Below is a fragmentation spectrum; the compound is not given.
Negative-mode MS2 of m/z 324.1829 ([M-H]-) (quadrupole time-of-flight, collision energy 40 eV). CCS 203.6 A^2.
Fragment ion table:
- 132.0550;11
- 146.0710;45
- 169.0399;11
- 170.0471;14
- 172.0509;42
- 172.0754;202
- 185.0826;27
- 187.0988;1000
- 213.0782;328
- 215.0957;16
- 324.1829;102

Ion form [M-H]-; neutral M computed as 324.1829 + 1.0073 = 325.1902.
Filtering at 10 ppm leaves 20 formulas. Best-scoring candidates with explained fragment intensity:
C18H23N5O -0.3 ppm, 100%
C17H27NO5 +3.9 ppm, 81%
C16H28N3O2P -5.3 ppm, 97%
C17H28ClN3O -5.9 ppm, 83%
Highest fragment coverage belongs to C18H23N5O, which deviates by -0.3 ppm and has RDBE 10.
Candidate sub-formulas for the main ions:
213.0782 C11H9N4O-, loss of C7H13N
187.0988 C10H11N4-, loss of C8H11NO
146.0710 C8H8N3-, loss of C10H14N2O
Result: N-[6-(3,5-dimethyl-1H-pyrazol-1-yl)pyridin-3-yl]-6,6-dimethyl-3-azabicyclo[3.1.0]hexane-3-carboxamide | C18H23N5O | Cc1cc(C)n(-c2ccc(NC(=O)N3CC4C(C3)C4(C)C)cn2)n1
